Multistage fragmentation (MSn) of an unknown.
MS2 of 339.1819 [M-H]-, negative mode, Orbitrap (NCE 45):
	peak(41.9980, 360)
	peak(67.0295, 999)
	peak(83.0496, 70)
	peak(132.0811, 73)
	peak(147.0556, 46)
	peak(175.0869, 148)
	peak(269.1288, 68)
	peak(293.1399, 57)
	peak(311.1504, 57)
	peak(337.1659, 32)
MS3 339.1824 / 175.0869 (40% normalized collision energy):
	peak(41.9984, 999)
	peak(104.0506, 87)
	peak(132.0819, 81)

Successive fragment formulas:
C19H23N4O2-, minus C9H12N2O gives C10H11N2O-
{"formula": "C19H24N4O2", "smiles": "OC1CC(Cn2cccn2)CC1NC(=O)c1ccc(C2CCC2)nc1"}
